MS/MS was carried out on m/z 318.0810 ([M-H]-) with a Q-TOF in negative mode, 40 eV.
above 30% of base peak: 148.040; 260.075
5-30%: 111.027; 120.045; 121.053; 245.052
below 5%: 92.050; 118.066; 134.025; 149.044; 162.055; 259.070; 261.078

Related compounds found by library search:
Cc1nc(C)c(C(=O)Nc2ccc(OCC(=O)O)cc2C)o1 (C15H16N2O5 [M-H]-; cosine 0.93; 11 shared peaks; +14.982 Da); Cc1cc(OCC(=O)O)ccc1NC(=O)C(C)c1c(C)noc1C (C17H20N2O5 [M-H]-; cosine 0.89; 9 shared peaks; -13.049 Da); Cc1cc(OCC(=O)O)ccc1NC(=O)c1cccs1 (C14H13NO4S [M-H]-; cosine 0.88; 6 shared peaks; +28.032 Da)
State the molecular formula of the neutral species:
C16H17NO4S
Product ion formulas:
260.075 C14H14NO2S-, 245.052 C13H11NO2S-, 148.040 C8H6NO2-, 121.053 C7H7NO-, 111.027 C6H7S-
Tentative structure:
Cc1cc(C)c(C(=O)Nc2ccc(OCC(=O)O)cc2C)s1
